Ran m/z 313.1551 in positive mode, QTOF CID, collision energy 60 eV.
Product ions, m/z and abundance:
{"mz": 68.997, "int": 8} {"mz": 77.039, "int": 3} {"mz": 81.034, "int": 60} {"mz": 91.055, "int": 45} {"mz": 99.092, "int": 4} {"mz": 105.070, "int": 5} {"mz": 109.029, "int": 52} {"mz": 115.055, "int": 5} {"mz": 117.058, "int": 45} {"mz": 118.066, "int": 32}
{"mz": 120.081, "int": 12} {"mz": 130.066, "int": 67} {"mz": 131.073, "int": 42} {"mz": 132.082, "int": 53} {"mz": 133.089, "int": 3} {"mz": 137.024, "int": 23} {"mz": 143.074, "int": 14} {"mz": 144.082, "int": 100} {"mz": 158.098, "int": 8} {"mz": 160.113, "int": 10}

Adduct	[M+H]+
Neutral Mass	312.1474
Diagnostic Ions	91.055 = benzyl/tropylium
Formula	C18H20N2O3
Smiles	CN1CCC(CNC(=O)c2cc(O)cc(O)c2)c2ccccc21
